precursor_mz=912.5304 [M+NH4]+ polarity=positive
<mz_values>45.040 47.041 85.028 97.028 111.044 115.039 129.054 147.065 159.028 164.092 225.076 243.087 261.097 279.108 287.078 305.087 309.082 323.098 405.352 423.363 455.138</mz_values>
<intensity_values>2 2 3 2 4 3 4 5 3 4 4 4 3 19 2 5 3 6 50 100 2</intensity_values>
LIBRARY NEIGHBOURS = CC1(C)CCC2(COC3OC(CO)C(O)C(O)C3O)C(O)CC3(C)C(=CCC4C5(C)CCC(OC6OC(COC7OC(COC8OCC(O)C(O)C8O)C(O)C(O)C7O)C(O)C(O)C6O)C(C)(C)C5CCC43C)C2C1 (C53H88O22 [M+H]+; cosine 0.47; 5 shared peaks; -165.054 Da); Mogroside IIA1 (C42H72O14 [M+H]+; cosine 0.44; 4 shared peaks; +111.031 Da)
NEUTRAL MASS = 894.4977
FORMULA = C47H74O16
FRAGMENTS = 423.363 C30H47O+, 405.352 C30H45+, 147.065 C6H11O4+
NAME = challenge-149
SMILES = C1(O)CC(C)(C)CC2=C3C=CC4C5(C)CCC(OC6OC(C(=O)O)C(O)C(OC7OC(C)C(O)C(O)C7O)C6OC6OCC(O)C(O)C6O)C(C)(C)C5CCC4(C)C3(C)CCC21C
INSTRUMENT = Orbitrap ID-X
COLLISION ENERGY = NCE 15
